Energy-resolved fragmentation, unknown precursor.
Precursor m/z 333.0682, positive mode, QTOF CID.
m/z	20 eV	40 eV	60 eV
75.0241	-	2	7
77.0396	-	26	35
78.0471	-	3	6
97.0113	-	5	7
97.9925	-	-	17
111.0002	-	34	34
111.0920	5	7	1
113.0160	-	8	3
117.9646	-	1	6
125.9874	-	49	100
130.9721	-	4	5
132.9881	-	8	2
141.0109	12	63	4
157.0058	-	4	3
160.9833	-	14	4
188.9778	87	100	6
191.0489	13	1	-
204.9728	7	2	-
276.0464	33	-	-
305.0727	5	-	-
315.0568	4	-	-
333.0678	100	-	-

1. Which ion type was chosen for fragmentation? [M+H]+
2. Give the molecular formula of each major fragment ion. 276.0464 C11H15ClNO3S+; 191.0489 C6H11N2O3S+; 188.9778 C7H6ClO2S+; 160.9833 C6H6ClOS+; 141.0109 C7H6ClO+; 111.0002 C6H4Cl+; 77.0396 C6H5+
3. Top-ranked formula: C13H17ClN2O4S
4. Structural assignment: CC1(C)CNC(=O)C1NS(=O)(=O)c1cc(OC)ccc1Cl
